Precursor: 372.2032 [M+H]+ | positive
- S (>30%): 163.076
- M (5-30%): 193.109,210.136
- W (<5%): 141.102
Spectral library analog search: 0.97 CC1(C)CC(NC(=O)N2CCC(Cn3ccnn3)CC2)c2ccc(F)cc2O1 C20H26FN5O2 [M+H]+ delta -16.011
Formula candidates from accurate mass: C19H25N5O3 (+0.5 ppm), C16H31F2NO4S (+4.7 ppm), C10H30N9O2PS (-5.8 ppm), C16H35Cl2N3S (+8.2 ppm), C16H35ClNO4P (-8.9 ppm); 49 CHNOPSFCl formulas within 10 ppm
What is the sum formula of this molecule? C19H25N5O3
Structural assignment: CC(NC(=O)N1CCCC(Cn2ccnn2)C1)c1ccc2c(c1)OCCO2
MS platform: Bruker timsTOF Pro 2
Which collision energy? 20 eV
Collision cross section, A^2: 193.9
